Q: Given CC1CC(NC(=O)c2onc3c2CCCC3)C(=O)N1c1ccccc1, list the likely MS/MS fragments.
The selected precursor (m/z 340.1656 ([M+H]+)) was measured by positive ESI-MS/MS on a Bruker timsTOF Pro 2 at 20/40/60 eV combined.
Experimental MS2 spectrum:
Peak m/z: 340.166, 174.092, 120.082, 322.156, 118.066, 146.097, 150.056, 77.039, 80.014, 132.045, 131.074
Rel. Int.: 100, 37, 35, 14, 7, 6, 5, 3, 2, 2, 2
Ion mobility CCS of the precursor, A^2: 185.6
